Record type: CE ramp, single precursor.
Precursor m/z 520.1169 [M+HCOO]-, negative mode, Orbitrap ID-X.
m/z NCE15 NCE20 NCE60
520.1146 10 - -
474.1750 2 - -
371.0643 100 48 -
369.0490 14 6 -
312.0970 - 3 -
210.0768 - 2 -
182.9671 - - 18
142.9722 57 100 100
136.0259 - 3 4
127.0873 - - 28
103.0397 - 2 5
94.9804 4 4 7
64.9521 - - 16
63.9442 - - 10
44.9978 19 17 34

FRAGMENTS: 369.0490 C16H18ClN2O2S2-; 182.9671 C8H4ClOS-; 142.9722 C6H4ClS-; 127.0873 C6H11N2O-; 64.9521 HS2-
FORMULA: C20H30ClN3O2S3
SMILES: C(CSSCCN(C)C)NC(=O)C1CCN(C(=O)CSc2ccc(Cl)cc2)CC1
NAME: 6H05
